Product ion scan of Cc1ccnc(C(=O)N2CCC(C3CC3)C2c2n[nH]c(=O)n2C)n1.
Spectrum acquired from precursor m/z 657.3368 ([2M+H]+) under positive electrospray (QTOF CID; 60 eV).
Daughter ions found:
[
{329.1720, 32}
{192.1139, 100}
{180.1137, 10}
{151.0753, 32}
{150.0683, 25}
{140.0843, 9}
{121.0388, 11}
{112.0501, 31}
{77.0393, 11}
]
